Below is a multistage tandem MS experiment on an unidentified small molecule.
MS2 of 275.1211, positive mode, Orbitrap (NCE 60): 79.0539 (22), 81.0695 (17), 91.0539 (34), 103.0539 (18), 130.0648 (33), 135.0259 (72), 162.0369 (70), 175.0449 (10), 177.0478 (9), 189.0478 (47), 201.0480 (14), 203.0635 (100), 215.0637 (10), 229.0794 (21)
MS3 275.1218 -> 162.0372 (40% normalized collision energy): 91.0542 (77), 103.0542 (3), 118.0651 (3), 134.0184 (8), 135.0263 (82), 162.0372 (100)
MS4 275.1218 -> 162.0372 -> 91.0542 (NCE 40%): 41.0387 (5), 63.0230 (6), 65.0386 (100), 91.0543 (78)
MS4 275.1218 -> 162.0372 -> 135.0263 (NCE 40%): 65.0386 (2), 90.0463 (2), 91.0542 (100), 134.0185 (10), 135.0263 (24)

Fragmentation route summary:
C15H19N2OS+ -(C6H11NO)-> C9H8NS+ -(CHN)-> C8H7S+
Which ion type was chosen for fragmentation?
[M+H]+
Give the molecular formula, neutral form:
C15H18N2OS
Molecular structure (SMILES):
OC1CCCN(c2ncc(-c3ccccc3)s2)CC1
